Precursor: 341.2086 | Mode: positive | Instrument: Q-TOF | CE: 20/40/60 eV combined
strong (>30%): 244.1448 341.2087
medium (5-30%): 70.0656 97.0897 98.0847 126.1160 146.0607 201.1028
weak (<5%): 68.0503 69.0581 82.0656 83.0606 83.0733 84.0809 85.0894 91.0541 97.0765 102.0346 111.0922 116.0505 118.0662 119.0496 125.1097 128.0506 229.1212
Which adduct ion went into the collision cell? [M+H]+. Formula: C18H24N6O. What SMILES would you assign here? Cc1nnc(CN2CCN(CCOc3ccc(C#N)cc3)CC2)n1C.
